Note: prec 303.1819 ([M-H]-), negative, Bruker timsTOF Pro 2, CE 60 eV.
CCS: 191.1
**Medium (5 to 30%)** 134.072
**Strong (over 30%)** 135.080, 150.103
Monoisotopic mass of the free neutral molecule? 304.1899. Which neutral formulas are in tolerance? C16H32OS2 (-0.9 ppm), C16H24N4O2 (-2.5 ppm), C9H21FN10O (+2.6 ppm), C16H29FO2S (+6.4 ppm), C15H29ClN2O2 (-8.5 ppm); 13 CHNOPSFCl formulas within 10 ppm. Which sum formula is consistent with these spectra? C16H24N4O2. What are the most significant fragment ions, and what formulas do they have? 150.103 C8H12N3-, 134.072 C7H8N3-. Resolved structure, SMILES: CC1CC1C(=O)NCCC(=O)Nc1cnc(C(C)(C)C)nc1.
